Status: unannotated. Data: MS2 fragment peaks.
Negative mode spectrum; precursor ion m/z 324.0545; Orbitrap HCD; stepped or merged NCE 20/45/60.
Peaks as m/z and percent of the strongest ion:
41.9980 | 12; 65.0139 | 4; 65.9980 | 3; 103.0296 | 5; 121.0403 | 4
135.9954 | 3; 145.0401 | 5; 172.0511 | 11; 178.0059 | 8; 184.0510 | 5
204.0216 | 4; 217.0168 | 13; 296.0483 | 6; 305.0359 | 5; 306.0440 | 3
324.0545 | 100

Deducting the [M-H]- adduct from the precursor gives 324.0545 + 1.0073 = 325.0618 Da.
36 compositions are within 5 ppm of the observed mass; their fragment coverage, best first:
C17H12ClN3O2 -0.1 ppm, 100%
C16H12N3O3P +0.5 ppm, 100%
C13H13FN3O4P -3.1 ppm, 100%
Fragment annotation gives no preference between C17H12ClN3O2 and C16H12N3O3P; C17H12ClN3O2 is the formula (-0.1 ppm, RDBE 13).
Fragment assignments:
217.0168 C11H6ClN2O-, loss of C6H5NO
204.0216 C11H7ClNO-, loss of C6H4N2O
184.0510 C10H6N3O-, loss of C7H5ClO
103.0296 C6H3N2-, loss of C11H8ClNO2
41.9980 CNO-, loss of C16H11ClN2O; cyanate
Pieces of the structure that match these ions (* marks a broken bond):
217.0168 *NN=Cc1ccc(-c2ccc(Cl)cc2)o1
204.0216 *N=Cc1ccc(-c2ccc(Cl)cc2)o1
This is N'-{(E)-[5-(4-chlorophenyl)furan-2-yl]methylidene}pyridine-3-carbohydrazide (C17H12ClN3O2): n1cccc(C(=O)NN=Cc2ccc(-c3ccc(Cl)cc3)o2)c1
